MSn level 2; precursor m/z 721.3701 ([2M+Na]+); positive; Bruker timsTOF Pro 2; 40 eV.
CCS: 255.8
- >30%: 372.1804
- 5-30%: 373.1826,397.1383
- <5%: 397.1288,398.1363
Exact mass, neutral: 349.1903. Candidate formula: C20H23N5O. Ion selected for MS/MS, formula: C40H46N10NaO2+.
